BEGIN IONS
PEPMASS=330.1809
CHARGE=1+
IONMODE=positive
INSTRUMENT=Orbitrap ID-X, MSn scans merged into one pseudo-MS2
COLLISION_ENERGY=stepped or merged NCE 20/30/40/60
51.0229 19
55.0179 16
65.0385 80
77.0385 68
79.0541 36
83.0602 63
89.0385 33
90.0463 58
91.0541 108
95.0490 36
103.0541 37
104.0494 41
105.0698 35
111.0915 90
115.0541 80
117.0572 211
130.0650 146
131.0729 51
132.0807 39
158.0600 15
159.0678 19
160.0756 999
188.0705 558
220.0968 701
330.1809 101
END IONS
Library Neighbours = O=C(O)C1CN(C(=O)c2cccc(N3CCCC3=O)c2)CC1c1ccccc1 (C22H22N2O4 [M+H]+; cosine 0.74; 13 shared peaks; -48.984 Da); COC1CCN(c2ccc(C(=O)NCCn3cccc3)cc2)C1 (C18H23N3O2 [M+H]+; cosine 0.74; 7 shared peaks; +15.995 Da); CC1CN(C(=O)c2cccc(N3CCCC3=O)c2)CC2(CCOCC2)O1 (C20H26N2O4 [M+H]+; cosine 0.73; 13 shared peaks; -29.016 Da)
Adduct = [M+H]+
Candidate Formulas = C18H23N3O3 (-1.0 ppm), C10H27N5O5S (+1.0 ppm), C14H27F3NO2P (+1.4 ppm); 17 CHNOPSFCl formulas within 5 ppm
Formula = C18H23N3O3
Fragments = 220.0968 C12H14NO3+; 188.0705 C11H10NO2+; 160.0756 C10H10NO+; 130.0650 C9H8N+; 117.0572 C8H7N+; 111.0915 C6H11N2+; 91.0541 C7H7+; 65.0385 C5H5+
Groups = ester, ketone, methoxy, pyrazole
Smiles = CCn1cc(C2C(C(=O)OC)=C(C)NC3=C2C(=O)CCC3)c(C)n1
